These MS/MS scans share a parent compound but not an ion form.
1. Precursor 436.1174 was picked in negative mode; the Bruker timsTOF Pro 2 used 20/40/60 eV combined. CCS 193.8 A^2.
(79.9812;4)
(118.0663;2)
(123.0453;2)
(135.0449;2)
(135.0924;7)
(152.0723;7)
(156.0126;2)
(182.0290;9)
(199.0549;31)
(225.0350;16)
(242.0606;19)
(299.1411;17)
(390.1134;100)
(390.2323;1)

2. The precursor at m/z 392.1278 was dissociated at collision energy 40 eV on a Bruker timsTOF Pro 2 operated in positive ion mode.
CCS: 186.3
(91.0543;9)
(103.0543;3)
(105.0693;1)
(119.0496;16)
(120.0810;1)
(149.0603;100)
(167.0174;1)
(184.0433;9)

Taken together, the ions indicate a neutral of 391.1192 from 436.1174 as [M+HCOO]-, 391.1205 from 392.1278 as [M+H]+.
formula: C18H21N3O5S
fragments: from the [M+HCOO]- precursor, 390.1134 C18H20N3O5S-; 299.1411 C17H19N2O3-; 242.0606 C9H12N3O3S-; 199.0549 C8H11N2O2S-; 182.0290 C8H8NO2S-
smiles: CC(NC(=O)NCCc1ccc2c(c1)OCO2)c1cccc(S(N)(=O)=O)c1
name: 3-[2-(1,3-dioxaindan-5-yl)ethyl]-1-[1-(3-sulfamoylphenyl)ethyl]urea
